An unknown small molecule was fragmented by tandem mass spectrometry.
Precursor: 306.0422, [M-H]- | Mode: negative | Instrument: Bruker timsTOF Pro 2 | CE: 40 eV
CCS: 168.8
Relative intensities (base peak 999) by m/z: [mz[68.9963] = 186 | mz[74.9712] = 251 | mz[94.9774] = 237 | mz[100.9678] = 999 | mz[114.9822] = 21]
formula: C12H12F3NO3S
smiles: O=C(CSC(F)(F)F)NCc1ccc2c(c1)OCCO2
